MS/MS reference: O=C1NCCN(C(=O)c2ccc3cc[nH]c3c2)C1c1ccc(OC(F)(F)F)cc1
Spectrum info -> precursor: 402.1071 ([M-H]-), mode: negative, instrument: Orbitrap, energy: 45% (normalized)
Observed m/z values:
strong (>30%): 41.9981 [CNO-] 84.9901 [CF3O-] 115.0422 [C8H5N-] 333.0850
medium (5-30%): 116.0502 [C8H6N-] 171.0555 [C10H7N2O-] 331.0691
